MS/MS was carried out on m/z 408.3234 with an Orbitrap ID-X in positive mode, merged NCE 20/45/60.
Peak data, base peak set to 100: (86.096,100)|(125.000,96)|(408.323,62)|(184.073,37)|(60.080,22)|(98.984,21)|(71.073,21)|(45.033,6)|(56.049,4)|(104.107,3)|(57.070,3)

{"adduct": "[M]+", "formula": "C21H47NO4P+", "np_class": "Fatty acids > Glycerophospholipids > Glycerophosphocholines", "groups": "quaternary ammonium; phosphate; long alkyl chain", "name": "Miltefosine", "smiles": "CCCCCCCCCCCCCCCCOP(=O)(O)OCC[N+](C)(C)C"}
